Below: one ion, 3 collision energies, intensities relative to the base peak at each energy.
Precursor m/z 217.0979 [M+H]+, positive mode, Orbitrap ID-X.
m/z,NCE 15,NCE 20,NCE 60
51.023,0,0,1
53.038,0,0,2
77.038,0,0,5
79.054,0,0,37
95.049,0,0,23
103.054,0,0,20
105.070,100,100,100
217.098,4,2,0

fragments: 105.070 C8H9+; 103.054 C8H7+; 79.054 C6H7+
formula: C12H12N2O2
smiles: c1ccc(Cn2cc(C(=O)O)cn2)cc1C
name: 1-(3-methylbenzyl)-1H-pyrazole-4-carboxylic acid
